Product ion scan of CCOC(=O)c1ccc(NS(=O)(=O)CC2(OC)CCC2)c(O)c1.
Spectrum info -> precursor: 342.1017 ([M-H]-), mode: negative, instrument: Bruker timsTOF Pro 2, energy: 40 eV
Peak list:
Strong (> 30 %) | 180.0665 [C9H10NO3-]	179.0587 [C9H9NO3-]	163.0436 [C6H11O3S-]	150.0195 [C7H4NO3-]	63.9632 [O2S-]
Medium (5–30 %) | 152.0350 [C7H6NO3-]	131.0168 [C5H7O2S-]	107.0380 [C6H5NO-]	106.0300 [C6H4NO-]
Weak (≤ 5 %) | 113.0052 [C5H5OS-]	64.9716 [HO2S-]
CCS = 181.2
